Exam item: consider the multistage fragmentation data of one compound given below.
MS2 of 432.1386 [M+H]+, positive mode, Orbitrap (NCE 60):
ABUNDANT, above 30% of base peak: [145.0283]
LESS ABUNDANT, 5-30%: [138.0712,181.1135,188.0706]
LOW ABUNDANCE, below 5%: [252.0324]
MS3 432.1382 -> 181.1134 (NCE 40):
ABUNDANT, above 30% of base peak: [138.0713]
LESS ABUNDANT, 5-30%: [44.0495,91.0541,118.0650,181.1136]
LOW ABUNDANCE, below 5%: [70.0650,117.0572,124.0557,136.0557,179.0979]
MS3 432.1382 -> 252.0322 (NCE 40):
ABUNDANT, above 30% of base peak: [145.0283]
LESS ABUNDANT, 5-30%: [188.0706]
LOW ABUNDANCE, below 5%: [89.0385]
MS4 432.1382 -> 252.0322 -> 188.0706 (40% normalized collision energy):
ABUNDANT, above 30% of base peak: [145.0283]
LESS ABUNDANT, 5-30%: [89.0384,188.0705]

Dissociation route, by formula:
C21H23FN3O4S+ -(C11H9NO4S)-> C10H14FN2+
C21H23FN3O4S+ -(C10H13FN2)-> C11H10NO4S+ -(O2S)-> C11H10NO2+
What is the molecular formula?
C21H22FN3O4S
Structural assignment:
O=C(NCCS(=O)(=O)N1CCN(c2ccccc2F)CC1)c1cc2ccccc2o1
